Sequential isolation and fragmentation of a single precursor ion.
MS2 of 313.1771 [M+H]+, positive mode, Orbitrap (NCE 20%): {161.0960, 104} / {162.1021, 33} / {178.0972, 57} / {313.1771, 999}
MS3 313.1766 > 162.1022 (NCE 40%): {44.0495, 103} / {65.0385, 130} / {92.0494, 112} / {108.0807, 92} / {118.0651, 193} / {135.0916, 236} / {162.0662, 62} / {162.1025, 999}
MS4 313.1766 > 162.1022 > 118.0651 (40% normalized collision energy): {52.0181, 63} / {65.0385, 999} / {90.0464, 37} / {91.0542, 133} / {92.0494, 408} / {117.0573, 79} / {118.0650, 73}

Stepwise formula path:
C16H21N6O+ -(C7H9N3O)-> C9H12N3+ -(CH4N2)-> C8H8N+
{"formula": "C16H20N6O", "smiles": "c1c(C2CC2)ncnc1N1CCN(c2nccc(OC)n2)CC1"}
